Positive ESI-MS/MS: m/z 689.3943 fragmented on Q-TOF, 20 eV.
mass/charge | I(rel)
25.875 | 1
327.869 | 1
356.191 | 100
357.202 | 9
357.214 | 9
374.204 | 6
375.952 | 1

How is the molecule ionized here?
[2M+Na]+
Neutral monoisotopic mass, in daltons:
333.2028
Anyone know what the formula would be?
C16H26F3N3O
